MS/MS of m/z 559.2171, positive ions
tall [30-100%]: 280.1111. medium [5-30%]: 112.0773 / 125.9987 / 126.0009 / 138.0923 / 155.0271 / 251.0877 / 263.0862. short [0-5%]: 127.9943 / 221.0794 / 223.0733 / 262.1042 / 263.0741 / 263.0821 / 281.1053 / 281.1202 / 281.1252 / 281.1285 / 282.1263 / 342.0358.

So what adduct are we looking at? [2M+H]+. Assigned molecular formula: C13H17N3O2S. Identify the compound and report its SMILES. Cc1cc(C(=O)N2CCC3NC(=O)CCC3C2)ns1. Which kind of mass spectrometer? Bruker timsTOF Pro 2. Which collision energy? 40 eV. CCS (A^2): 224.8.
